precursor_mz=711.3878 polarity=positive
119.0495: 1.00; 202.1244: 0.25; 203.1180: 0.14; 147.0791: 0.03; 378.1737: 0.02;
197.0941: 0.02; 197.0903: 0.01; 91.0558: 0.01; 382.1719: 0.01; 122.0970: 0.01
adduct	[2M+H]+
neutral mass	355.1896
formula	C20H25N3O3
rdbe	10
smiles	Cc1cccc(C(=O)N2CCCCC2c2nnc(C3CCOCC3)o2)c1
name	1-(3-methylbenzoyl)-2-[5-(oxan-4-yl)-1,3,4-oxadiazol-2-yl]piperidine
instrument	Bruker timsTOF Pro 2
collision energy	60 eV
ccs	277.2
